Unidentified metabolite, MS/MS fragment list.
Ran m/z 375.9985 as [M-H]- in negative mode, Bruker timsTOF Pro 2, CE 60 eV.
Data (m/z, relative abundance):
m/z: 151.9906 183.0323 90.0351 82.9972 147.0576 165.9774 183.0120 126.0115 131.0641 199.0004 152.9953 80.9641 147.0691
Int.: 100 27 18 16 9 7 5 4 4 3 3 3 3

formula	C16H12ClN3O2S2
smiles	CNC(=O)c1ccc(Cl)c(NC(=O)c2csc(-c3cccs3)n2)c1
